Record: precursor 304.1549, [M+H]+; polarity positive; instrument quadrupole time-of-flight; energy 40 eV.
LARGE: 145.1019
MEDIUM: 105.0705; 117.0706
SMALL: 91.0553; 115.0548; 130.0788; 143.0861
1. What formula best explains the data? C17H21NO4
2. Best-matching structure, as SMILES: OC(=O)C1CN(C(=O)C2(C)CCCc3ccccc32)CCO1
3. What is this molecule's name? 4-(1-methyl-1,2,3,4-tetrahydronaphthalene-1-carbonyl)morpholine-2-carboxylic acid
